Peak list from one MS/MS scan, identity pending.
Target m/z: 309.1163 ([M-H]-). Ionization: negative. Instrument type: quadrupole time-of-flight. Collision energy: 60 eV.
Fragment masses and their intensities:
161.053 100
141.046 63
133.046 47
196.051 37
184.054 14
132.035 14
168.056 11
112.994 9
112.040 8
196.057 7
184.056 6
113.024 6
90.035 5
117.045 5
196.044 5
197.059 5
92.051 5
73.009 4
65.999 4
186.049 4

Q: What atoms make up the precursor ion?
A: C17H14FN4O-
Q: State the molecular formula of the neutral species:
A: C17H15FN4O
Q: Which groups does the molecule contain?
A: amide; benzene ring; pyridine; pyrazole; aryl fluoride
Q: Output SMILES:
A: O=C(NCCc1cccnc1)c1c[nH]nc1-c1ccccc1F
Q: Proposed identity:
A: 3-(2-fluorophenyl)-N-[2-(pyridin-3-yl)ethyl]-1H-pyrazole-4-carboxamide
